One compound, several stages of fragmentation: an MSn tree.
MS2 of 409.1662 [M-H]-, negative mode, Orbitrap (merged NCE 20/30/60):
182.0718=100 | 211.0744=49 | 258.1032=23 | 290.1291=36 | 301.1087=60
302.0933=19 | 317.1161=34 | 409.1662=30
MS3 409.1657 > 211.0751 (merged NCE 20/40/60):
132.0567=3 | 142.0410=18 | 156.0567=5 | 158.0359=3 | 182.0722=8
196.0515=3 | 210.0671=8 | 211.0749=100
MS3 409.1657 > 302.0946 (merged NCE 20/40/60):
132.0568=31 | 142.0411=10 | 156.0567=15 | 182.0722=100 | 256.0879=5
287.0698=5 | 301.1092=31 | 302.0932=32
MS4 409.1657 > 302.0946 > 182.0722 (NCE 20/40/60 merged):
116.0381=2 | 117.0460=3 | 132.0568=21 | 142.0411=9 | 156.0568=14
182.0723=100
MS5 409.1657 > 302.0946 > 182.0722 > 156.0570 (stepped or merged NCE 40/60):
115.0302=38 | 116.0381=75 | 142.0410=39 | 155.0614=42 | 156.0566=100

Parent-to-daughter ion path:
C25H21N4O2- -(C13H12NO)-> C12H9N3O-
C25H21N4O2- -(C7H9N)-> C18H12N3O2- -(C7H4O2)-> C11H8N3- -(C2H2)-> C9H6N3-
1. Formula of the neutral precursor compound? C25H22N4O2
2. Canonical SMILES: COc1ccccc1C1C(C(=O)Nc2ccccc2)=C(C)Nc2nc3ccccc3n21
